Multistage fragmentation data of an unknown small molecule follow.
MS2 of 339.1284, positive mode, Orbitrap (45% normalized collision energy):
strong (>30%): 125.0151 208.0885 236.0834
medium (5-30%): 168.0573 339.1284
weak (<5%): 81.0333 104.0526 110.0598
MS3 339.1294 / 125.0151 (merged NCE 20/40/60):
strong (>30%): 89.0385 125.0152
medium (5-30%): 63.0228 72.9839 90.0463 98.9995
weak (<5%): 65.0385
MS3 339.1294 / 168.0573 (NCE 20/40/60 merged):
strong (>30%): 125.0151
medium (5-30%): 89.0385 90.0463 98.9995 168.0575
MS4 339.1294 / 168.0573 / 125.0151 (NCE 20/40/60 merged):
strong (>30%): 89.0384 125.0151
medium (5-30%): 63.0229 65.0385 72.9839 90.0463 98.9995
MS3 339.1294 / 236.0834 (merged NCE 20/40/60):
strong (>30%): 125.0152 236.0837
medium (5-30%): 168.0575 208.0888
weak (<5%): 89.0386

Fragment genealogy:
C17H24ClN2OS+, minus C10H18N2OS gives C7H6Cl+
C17H24ClN2OS+, minus C8H13NOS gives C9H11ClN+, minus C2H5N gives C7H6Cl+
C17H24ClN2OS+, minus C4H9NS gives C13H15ClNO+
Adduct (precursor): [M+H]+
Formula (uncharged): C17H23ClN2OS
Give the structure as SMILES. O=C(C1CCCN(Cc2ccccc2Cl)C1)N1CCSCC1
